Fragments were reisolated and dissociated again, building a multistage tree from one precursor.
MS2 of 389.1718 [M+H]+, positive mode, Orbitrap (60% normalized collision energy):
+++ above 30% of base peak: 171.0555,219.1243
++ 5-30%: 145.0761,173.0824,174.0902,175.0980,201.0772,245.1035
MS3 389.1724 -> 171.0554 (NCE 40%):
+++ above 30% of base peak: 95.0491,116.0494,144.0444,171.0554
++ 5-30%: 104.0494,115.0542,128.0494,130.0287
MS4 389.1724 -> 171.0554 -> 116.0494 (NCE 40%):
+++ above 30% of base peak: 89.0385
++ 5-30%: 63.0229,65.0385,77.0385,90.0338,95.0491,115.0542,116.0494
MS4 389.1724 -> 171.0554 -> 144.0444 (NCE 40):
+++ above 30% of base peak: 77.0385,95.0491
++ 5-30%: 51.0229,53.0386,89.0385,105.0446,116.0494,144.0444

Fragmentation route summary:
C21H21N6O2+ -(C11H14N4O)-> C10H7N2O+ -(C2HNO)-> C8H6N+
C21H21N6O2+ -(C11H14N4O)-> C10H7N2O+ -(CHN)-> C9H6NO+
Which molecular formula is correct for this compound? C21H20N6O2. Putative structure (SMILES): O=C(Nc1ccc2nc(N3CCOCC3)[nH]c2c1)c1cn[nH]c1-c1ccccc1.
